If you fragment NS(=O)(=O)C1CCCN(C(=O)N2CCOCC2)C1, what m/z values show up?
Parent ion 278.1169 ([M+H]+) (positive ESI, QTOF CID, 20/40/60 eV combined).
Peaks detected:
{"msms": [[70.029, 22], [84.081, 20], [88.076, 3], [110.061, 3], [114.055, 100], [127.087, 4], [191.049, 37], [197.129, 4], [278.117, 54]]}
Collision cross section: 157.7
